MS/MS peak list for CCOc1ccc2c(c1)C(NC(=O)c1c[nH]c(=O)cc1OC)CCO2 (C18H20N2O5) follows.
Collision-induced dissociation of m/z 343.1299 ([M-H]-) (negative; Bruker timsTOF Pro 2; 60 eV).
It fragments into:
81.0224; 155 <C4H3NO-> / 82.0069; 24 <C4H2O2-> / 93.0223; 26 <C5H3NO-> / 108.0219; 88 <C6H4O2-> / 109.0174; 375 <C5H3NO2-> / 122.0242; 79 <C6H4NO2-> / 124.0398; 92 <C6H6NO2-> / 133.0168; 149 <C7H3NO2-> / 134.0240; 731 <C7H4NO2-> / 135.0325; 1000 <C7H5NO2-> / 137.0120; 21 <C6H3NO3-> / 150.0203; 100 <C7H4NO3-> / 152.0223; 21 <C6H4N2O3->
CCS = 188.8
